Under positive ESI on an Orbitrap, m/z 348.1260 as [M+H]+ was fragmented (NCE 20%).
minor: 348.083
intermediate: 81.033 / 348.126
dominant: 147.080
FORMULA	C18H21NO4S
FRAGMENTS	147.080 C10H11O+, 81.033 C5H5O+
SMILES	Cc1cc(C)c(C(=O)N2CC(S(=O)(=O)Cc3ccco3)C2)c(C)c1
